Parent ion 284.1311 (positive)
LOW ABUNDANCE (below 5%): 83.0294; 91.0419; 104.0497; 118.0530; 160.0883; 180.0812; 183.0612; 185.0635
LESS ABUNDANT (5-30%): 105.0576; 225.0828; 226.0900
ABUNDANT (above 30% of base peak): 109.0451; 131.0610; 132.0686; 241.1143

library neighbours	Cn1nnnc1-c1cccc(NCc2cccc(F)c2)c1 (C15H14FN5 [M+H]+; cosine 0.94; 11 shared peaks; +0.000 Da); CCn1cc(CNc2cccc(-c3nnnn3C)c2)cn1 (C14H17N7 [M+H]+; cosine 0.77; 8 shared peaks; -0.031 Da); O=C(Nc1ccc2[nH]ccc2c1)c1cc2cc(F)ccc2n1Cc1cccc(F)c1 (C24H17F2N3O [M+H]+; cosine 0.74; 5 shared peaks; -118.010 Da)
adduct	[M+H]+
formula	C15H14FN5
diagnostic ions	109.0451 = fluorobenzyl
smiles	Cn1nnnc1-c1cccc(NCc2ccccc2F)c1
instrument	Bruker timsTOF Pro 2
collision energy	40 eV
ccs	162.6
